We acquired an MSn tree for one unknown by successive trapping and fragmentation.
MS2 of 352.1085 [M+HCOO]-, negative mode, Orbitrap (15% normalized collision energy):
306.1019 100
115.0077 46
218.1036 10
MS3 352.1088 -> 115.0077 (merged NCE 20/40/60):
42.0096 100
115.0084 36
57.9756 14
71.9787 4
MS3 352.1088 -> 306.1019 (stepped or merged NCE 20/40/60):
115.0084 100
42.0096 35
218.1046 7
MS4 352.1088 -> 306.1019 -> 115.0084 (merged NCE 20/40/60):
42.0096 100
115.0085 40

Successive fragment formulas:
C14H18N5O4S- -(CH2O2)-> C13H16N5O2S- -(C11H13NO2)-> C2H3N4S-
{"formula": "C13H17N5O2S", "smiles": "c1(NC(=O)C(C)Sc2nnnn2C)ccc(OCC)cc1"}
